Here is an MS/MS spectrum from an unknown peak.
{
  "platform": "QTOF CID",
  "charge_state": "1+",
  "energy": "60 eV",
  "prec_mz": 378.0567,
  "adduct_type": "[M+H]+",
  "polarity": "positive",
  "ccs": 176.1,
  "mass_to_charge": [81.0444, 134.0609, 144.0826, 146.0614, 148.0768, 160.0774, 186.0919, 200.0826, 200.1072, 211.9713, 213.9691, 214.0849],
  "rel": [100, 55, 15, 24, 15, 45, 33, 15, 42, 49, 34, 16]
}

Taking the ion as [M+H]+, the neutral mass is 378.0567 - 1.0073 = 377.0494 Da.
The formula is C15H16BrN5O2 (+1.8 ppm, RDBE 10).
Given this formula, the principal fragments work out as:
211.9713 C8H7BrNO+, loss of C7H10N4O
200.1072 C13H14NO+, loss of C2H3BrN4O
160.0774 C10H10NO+, loss of C5H7BrN4O
144.0826 C10H10N+, loss of C5H7BrN4O2
The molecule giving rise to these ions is Cc1cc2c(cc1Br)N(C(=O)C1(n3cnnn3)CC1)CC(C)O2 (C15H16BrN5O2).
Mirror-image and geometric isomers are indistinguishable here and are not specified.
